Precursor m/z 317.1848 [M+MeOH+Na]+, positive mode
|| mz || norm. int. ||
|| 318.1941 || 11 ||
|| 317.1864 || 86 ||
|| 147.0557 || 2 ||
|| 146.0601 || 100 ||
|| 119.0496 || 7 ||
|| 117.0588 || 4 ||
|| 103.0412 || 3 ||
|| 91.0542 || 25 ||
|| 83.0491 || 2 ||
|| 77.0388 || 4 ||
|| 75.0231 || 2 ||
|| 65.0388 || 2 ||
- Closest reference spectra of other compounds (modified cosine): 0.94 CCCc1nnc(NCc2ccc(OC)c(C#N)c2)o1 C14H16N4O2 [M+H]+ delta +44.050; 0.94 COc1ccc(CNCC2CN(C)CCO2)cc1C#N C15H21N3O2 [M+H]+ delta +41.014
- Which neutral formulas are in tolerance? C12H23FN2O3 (+0.4 ppm), C14H27ClO2 (-2.3 ppm), C15H22N2O2 (+4.7 ppm), C12H26N2O2S (-8.1 ppm), C10H20F2N6 (-9.1 ppm); 8 CHNOPSFCl formulas within 10 ppm
- what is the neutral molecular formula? C15H22N2O2
- Fragment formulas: 146.0601 C9H8NO+, 117.0588 C8H7N+, 91.0542 C7H7+, 77.0388 C6H5+
- 2D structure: CC(N)C(=O)NCC1(c2ccccc2)CCOCC1
- Instrument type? Bruker timsTOF Pro 2
- Collision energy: 20/40/60 eV combined
- CCS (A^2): 178.3
